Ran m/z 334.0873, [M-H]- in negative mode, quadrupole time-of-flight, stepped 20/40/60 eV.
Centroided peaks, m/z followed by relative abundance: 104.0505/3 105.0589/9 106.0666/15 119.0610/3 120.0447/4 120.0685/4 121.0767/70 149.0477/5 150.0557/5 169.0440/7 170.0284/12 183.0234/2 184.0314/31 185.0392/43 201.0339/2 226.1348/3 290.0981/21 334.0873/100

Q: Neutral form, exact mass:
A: 335.0940
Q: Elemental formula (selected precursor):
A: C15H16N3O4S-
Q: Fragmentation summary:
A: 290.0981 C14H16N3O2S-, 185.0392 C7H9N2O2S-, 184.0314 C7H8N2O2S-, 170.0284 C7H8NO2S-, 169.0440 C7H9N2OS-, 121.0767 C7H9N2-, 106.0666 C7H8N-, 105.0589 C7H7N-
Q: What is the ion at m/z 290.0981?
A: C14H16N3O2S-
Q: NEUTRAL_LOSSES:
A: CO2 (carbon dioxide) to 290.0981
Q: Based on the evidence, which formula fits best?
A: C15H17N3O4S
Q: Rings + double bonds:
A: 9
Q: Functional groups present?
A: carboxylic acid, aniline nitrogen, sulfonamide, benzene ring, imidazole
Q: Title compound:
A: 4-{N-methyl-5H,6H,7H,8H-imidazo[1,2-a]pyridine-3-sulfonamido}benzoic acid
Q: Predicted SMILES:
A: c1cc(C(=O)O)ccc1N(C)S(=O)(=O)c1cnc2n1CCCC2
